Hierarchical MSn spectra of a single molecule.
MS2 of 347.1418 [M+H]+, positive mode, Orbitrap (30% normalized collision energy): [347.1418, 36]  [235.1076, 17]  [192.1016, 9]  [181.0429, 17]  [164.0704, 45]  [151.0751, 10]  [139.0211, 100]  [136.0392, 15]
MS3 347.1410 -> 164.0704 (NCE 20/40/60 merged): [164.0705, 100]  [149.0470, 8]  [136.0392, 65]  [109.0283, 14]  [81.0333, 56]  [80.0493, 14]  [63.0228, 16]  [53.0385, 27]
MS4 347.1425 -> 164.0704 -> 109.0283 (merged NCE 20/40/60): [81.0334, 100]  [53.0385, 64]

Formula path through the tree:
C18H23N2O3S+ -(C9H13NOS)-> C9H10NO2+ -(C3H5N)-> C6H5O2+
formula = C18H22N2O3S
smiles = CCOc1ccc(C=NNC(=O)c2csc(C)c2C)c(OCC)c1
